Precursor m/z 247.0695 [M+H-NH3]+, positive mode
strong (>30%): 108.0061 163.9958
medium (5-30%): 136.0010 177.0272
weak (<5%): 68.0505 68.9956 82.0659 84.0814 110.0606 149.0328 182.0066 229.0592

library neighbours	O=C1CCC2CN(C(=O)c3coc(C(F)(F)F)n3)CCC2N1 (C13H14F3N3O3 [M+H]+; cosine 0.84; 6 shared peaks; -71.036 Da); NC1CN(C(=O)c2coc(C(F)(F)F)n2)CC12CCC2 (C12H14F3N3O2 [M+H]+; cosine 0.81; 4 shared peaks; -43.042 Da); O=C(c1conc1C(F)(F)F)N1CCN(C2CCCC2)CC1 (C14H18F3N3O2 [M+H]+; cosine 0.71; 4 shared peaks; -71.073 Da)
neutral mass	263.0882
candidate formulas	C11H16F2NO2P (+0.4 ppm), C10H12F3N3O2 (+2.3 ppm), C7H14ClN7O2 (-3.7 ppm), C9H17ClF3NO2 (-4.6 ppm); 16 CHNOPSFCl formulas within 10 ppm
formula	C10H12F3N3O2
smiles	CN(C(=O)c1coc(C(F)(F)F)n1)C1CC(N)C1
name	N-(3-aminocyclobutyl)-N-methyl-2-(trifluoromethyl)-1,3-oxazole-4-carboxamide
instrument	Bruker timsTOF Pro 2
collision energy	40 eV
ccs	146.8
